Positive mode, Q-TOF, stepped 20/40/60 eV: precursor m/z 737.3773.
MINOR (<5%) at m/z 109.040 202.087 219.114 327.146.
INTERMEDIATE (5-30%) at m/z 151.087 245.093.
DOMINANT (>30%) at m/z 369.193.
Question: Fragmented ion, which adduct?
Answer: [2M+H]+
Question: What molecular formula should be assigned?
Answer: C20H24N4O3
Question: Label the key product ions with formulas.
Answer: 369.193 C20H25N4O3+; 245.093 C13H13N2O3+; 151.087 C8H11N2O+
Question: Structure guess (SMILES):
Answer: Cc1c(C(=O)N2CCc3c(cccc3N3CCOC3=O)C2)cnn1C(C)C
